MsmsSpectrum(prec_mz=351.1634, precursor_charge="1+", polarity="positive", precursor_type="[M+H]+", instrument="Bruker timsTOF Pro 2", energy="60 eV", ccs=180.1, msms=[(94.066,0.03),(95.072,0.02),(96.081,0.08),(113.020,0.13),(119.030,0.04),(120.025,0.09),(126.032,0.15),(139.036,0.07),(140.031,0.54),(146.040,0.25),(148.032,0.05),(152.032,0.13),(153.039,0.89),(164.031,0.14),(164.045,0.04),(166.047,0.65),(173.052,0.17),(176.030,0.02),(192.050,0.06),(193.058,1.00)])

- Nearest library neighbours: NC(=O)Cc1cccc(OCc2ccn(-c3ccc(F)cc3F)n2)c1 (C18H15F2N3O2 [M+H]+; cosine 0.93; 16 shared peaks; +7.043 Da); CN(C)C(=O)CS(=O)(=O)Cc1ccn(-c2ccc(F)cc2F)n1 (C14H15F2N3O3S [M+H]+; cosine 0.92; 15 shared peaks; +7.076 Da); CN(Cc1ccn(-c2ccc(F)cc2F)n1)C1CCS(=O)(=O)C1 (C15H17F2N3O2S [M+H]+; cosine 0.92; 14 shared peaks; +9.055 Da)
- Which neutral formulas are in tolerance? C17H20F2N4O2 (+2.0 ppm), C19H26O4S (+2.7 ppm), C12H21ClF2N8 (+4.4 ppm), C14H24F2N4O2S (-7.7 ppm), C15H19F5N4 (+9.0 ppm); 60 CHNOPSFCl formulas within 10 ppm
- Which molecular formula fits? C17H20F2N4O2
- Which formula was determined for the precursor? C17H21F2N4O2+
- Assigned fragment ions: 193.058 C10H7F2N2+, 164.031 C9H4F2N+, 146.040 C9H5FN+, 113.020 C6H3F2+, 96.081 C6H10N+
- What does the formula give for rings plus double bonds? 9
- Candidate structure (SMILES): Fc1ccc(-n2ccc(CN3CCCC(O)(CC(N)=O)C3)n2)c(F)c1
